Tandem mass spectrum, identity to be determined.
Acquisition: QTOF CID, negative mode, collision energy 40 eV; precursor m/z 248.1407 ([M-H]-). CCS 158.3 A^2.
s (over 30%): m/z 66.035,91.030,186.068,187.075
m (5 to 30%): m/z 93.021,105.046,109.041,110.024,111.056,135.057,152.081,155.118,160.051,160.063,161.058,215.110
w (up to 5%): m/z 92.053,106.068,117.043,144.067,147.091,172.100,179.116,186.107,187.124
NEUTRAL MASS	249.1477
FRAGMENTS	186.068 C10H8N3O-, 135.057 C7H7N2O-, 109.041 C5H5N2O-, 91.030 C5H3N2-, 66.035 C4H4N-
FORMULA	C13H19N3O2
SMILES	CCCC1(C)C(=O)NCCN1C(=O)c1ccc[nH]1
